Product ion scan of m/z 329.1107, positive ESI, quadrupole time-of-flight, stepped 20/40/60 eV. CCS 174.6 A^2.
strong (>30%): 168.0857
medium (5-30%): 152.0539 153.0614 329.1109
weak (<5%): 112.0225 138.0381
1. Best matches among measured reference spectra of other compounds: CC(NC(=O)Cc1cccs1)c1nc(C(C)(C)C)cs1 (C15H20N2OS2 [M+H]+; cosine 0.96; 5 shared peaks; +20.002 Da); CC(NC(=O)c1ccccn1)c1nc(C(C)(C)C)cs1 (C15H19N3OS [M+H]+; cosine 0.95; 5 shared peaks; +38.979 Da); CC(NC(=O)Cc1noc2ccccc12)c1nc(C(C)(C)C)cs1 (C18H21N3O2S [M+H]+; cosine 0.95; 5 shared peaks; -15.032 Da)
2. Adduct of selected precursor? [M+H]+
3. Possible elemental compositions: C21H16N2S (0.0 ppm), C10H21FN4O3S2 (-1.5 ppm), C13H20N4O2S2 (+2.0 ppm); 69 CHNOPSFCl formulas within 10 ppm
4. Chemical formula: C13H20N4O2S2
5. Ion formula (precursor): C13H21N4O2S2+
6. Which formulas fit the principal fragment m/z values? 168.0857 C9H14NS+; 153.0614 C8H11NS+; 152.0539 C8H10NS+; 138.0381 C7H8NS+
7. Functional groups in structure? sulfonamide; pyrazole; thiazole
8. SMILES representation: CC(NS(=O)(=O)c1cnn(C)c1)c1nc(C(C)(C)C)cs1
